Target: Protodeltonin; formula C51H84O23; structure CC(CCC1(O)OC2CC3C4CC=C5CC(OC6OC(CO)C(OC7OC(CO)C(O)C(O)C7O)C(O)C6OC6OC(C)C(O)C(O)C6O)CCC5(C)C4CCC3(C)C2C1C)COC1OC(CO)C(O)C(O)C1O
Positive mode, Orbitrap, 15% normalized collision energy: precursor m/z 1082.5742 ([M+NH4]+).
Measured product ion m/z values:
mz & intensity & assignment \\
129.0547 & 27 & C6H9O3+ \\
309.1188 & 61 &  \\
415.3214 & 100 &  \\
1047.5364 & 36 & C51H83O22+ \\
